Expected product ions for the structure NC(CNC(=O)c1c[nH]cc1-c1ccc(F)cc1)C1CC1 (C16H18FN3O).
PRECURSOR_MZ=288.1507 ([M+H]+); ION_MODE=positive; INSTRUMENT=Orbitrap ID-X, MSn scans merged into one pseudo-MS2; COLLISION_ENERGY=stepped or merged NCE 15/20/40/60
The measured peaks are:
Product m/z  Int.         label
--------------------------------------
57.013       4
63.023       3            C5H3+
67.054       4            C5H7+
83.029       13
84.081       4            C5H10N+
101.107      2            C5H13N2+
107.029      10
133.045      72
134.040      5
140.049      3            C10H6N+
159.048      3            C10H6FN+
160.056      39           C10H7FN+
188.051      100          C11H7FNO+
271.124      44           C16H16FN2O+
288.151      7            C16H19FN3O+
